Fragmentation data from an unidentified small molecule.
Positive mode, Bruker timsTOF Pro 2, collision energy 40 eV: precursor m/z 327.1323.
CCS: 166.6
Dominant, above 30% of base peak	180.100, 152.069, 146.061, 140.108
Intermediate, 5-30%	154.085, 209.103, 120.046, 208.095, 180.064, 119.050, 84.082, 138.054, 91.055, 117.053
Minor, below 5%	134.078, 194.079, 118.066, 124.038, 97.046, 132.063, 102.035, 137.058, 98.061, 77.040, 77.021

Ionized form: [M+H]+. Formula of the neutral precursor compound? C16H17F3N2O2. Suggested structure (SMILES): CC(Oc1ccccc1C#N)C(=O)N1CCCC(C(F)(F)F)C1.
